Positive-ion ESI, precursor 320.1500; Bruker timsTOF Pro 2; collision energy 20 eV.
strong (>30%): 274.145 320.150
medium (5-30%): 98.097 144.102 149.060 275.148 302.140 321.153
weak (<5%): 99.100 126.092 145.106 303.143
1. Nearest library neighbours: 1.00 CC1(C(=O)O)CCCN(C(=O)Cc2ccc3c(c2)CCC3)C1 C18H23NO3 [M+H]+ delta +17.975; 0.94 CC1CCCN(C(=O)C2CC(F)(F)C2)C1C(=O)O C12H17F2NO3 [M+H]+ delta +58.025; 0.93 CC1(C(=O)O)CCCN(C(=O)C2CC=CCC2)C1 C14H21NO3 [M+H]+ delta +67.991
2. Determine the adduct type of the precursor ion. [M+H]+
3. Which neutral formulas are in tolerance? C9H23ClFN5O4 (+1.5 ppm), C17H21NO5 (+2.4 ppm), C12H22ClN5O3 (+5.0 ppm), C18H22FNOS (+6.6 ppm); 32 CHNOPSFCl formulas within 10 ppm
4. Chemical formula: C17H21NO5
5. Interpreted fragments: 302.140 C17H20NO4+, 274.145 C16H20NO3+, 149.060 C9H9O2+, 144.102 C7H14NO2+, 98.097 C6H12N+
6. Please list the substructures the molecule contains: carboxylic acid, amide, benzene ring, piperidine
7. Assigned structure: CC1(C(=O)O)CCCN(C(=O)Cc2ccc3c(c2)OCCO3)C1
8. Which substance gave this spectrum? 1-[2-(2,3-dihydro-1,4-benzodioxin-6-yl)acetyl]-3-methylpiperidine-3-carboxylic acid
